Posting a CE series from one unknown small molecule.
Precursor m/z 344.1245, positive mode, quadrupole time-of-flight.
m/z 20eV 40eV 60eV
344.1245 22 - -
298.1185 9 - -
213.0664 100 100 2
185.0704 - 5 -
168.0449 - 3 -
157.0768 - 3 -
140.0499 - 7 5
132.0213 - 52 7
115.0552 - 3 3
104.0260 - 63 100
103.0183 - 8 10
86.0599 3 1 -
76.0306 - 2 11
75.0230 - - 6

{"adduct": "[M+H]+", "fragments": "213.0664 C12H9N2O2+; 76.0306 C6H4+", "formula": "C17H17N3O5", "name": "4-[4-(3-cyclopropyl-1,2,4-oxadiazol-5-yl)benzoyl]morpholine-2-carboxylic acid", "smiles": "C1COC(C(=O)O)CN1C(=O)c1ccc(-c2nc(C3CC3)no2)cc1"}
